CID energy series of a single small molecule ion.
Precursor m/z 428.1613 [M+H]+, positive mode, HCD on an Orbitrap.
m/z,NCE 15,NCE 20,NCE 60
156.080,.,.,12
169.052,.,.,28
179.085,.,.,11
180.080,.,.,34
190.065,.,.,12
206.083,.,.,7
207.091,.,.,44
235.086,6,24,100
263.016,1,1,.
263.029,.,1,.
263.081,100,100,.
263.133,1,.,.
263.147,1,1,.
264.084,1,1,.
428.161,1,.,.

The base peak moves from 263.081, C16H11N2O2+, at the lowest energy to 235.086, C15H11N2O+, at the highest.
fragments: 263.081 C16H11N2O2+, 235.086 C15H11N2O+, 207.091 C14H11N2+, 169.052 C11H7NO+
formula: C25H21N3O4
smiles: O=C(Cn1nc(-c2ccc3ccccc3c2)ccc1=O)NC(Cc1ccccc1)C(=O)O
